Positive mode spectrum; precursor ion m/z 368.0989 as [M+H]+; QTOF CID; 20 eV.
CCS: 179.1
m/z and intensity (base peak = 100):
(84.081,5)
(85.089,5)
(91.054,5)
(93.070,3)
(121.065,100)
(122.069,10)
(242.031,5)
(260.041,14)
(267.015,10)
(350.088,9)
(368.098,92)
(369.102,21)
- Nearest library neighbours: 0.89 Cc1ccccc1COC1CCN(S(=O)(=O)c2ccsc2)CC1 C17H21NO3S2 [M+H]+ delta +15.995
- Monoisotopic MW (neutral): 367.0912
- Which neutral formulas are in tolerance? C16H19FN3O2PS (-0.9 ppm), C17H21NO4S2 (+1.2 ppm), C16H24Cl2FNOS (-6.4 ppm), C12H19FN3O7P (-7.7 ppm); 118 CHNOPSFCl formulas within 10 ppm
- Formula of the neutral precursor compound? C17H21NO4S2
- Label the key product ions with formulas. 350.088 C17H20NO3S2+; 260.041 C10H14NO3S2+; 121.065 C8H9O+
- Any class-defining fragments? 91.054 = benzyl/tropylium, 84.081 = tetrahydropyridinium (piperidine type)
- Molecular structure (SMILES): COc1ccccc1COC1CCN(S(=O)(=O)c2ccsc2)CC1
